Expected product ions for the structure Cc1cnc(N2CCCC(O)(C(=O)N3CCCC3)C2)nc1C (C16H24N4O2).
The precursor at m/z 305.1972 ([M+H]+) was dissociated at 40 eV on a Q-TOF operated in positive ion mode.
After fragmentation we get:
206.129 100 C11H16N3O+
136.087 41 C7H10N3+
216.114 16 C12H14N3O+
188.119 10 C11H14N3+
98.061 9 C5H8NO+
150.103 6 C8H12N3+
178.098 5 C9H12N3O+
176.119 3 C10H14N3+
